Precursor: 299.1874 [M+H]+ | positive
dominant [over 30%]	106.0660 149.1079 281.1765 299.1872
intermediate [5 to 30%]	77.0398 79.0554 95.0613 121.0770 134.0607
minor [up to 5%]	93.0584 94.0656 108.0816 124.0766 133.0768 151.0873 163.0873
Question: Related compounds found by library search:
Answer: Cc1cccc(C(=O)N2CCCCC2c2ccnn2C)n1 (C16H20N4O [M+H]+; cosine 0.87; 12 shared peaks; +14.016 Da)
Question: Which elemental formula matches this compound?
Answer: C17H22N4O
Question: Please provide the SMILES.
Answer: CCc1ccnc(C(=O)N2CCCCC2c2cc(C)n[nH]2)c1
Question: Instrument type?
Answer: Bruker timsTOF Pro 2
Question: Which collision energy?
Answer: 20/40/60 eV combined
Question: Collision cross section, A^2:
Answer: 174.0
